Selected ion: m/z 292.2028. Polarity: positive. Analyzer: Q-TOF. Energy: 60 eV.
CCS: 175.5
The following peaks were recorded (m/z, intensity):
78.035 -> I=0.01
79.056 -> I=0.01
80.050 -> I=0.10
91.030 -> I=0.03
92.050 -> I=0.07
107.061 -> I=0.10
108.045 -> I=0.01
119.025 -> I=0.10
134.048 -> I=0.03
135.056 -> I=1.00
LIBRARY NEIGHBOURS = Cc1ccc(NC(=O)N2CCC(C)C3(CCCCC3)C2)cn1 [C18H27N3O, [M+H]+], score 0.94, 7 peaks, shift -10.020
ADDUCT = [M+H]+
FORMULA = C16H25N3O2
PRECURSOR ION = C16H26N3O2+
FRAGMENTS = 135.056 C7H7N2O+, 134.048 C7H6N2O+, 119.025 C6H3N2O+, 107.061 C6H7N2+, 92.050 C6H6N+, 80.050 C5H6N+
NAME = 1-(5-methylpyridin-3-yl)-3-[(oxan-2-yl)methyl]-3-propylurea
SMILES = C1CCC(CN(CCC)C(=O)Nc2cncc(C)c2)OC1
